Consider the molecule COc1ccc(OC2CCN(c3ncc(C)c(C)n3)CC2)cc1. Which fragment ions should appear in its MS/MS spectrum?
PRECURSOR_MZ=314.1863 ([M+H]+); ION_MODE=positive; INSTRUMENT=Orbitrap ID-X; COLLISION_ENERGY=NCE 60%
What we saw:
[125.071, 0.20],[135.091, 0.10],[136.087, 1.00],[148.087, 0.23],[150.102, 0.37],[162.102, 0.80],[176.118, 0.24],[190.134, 0.11]
